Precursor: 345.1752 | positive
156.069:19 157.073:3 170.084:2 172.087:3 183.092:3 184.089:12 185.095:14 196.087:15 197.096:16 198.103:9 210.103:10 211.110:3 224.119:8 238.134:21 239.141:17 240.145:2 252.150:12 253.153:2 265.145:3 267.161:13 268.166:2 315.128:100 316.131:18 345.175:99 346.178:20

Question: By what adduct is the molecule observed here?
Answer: [M+H]+
Question: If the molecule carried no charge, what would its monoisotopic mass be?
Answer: 344.1671
Question: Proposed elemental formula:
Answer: C18H24N4OS
Question: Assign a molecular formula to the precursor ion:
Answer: C18H25N4OS+
Question: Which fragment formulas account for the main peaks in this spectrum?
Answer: 315.128 C16H19N4OS+, 252.150 C16H18N3+, 238.134 C15H16N3+, 196.087 C12H10N3+, 156.069 C10H8N2+
Question: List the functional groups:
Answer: benzene ring; piperidine; pyrimidine
Question: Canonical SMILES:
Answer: CS(C)(=O)=NCC1CCN(c2ccnc(-c3ccccc3)n2)CC1
Question: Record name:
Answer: dimethyl({[1-(2-phenylpyrimidin-4-yl)piperidin-4-yl]methyl}imino)-lambda6-sulfanone
Question: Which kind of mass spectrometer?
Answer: Bruker timsTOF Pro 2
Question: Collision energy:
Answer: 20/40/60 eV combined
Question: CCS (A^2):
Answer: 189.0
